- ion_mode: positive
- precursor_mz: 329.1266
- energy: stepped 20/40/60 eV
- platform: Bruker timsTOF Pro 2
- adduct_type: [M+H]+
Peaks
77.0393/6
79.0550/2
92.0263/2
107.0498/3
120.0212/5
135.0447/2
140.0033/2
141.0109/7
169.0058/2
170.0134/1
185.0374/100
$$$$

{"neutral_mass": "328.1190", "candidate_formulas": "C15H21ClN2O4 (+1.0 ppm), C14H21F4O2P (-6.7 ppm), C14H18F2N4OS (+7.3 ppm); 59 CHNOPSFCl formulas within 10 ppm", "formula": "C15H21ClN2O4", "diagnostic_ions": "107.0498 = hydroxybenzyl, 77.0393 = phenyl", "groups": "amide, methoxy, tertiary amine, benzene ring, morpholine, aryl chloride", "smiles": "COc1cc(CN2CCOC(C)C2C(N)=O)cc(Cl)c1OC", "name": "(2R,3S)-4-[(3-chloro-4,5-dimethoxyphenyl)methyl]-2-methylmorpholine-3-carboxamide"}
